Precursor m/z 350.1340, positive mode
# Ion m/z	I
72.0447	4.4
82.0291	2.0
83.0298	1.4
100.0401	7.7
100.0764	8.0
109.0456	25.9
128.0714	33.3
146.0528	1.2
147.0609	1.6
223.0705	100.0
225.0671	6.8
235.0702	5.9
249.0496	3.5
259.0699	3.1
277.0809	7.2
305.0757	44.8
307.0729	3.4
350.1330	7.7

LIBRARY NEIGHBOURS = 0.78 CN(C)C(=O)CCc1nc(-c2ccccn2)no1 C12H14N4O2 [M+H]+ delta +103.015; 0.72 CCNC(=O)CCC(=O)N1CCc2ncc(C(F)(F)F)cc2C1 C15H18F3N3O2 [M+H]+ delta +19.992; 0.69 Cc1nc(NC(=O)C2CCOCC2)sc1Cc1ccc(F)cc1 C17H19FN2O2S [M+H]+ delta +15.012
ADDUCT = [M+H]+
FORMULA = C17H20FN3O2S
NEUTRAL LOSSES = C2H7N (dimethylamine or ethylamine) to 305.0757
DIAGNOSTIC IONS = 109.0456 = fluorobenzyl
SMILES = CCNC(=O)CCC(=O)Nc1nc(C)c(Cc2ccc(F)cc2)s1
INSTRUMENT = Bruker timsTOF Pro 2
COLLISION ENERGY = 20/40/60 eV combined
CCS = 186.6
